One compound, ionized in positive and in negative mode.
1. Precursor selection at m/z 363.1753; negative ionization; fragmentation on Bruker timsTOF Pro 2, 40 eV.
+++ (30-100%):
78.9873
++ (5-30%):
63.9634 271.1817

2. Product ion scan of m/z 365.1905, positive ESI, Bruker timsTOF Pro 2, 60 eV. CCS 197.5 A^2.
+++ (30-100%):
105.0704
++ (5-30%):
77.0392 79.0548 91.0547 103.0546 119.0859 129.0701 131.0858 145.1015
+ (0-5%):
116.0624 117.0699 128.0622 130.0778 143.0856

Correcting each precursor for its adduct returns 364.1826 from 363.1753 as [M-H]-, 364.1832 from 365.1905 as [M+H]+.
FORMULA	C19H28N2O3S
FRAGMENTS	from the [M-H]- precursor, 271.1817 C17H23N2O-; 78.9873 CH3O2S-; 63.9634 O2S-
SMILES	c1cc(CCC2CCN(C(=O)NC3CCS(=O)(=O)C3)CC2)ccc1C
NAME	N-(1,1-dioxo-1lambda6-thiolan-3-yl)-4-[2-(4-methylphenyl)ethyl]piperidine-1-carboxamide
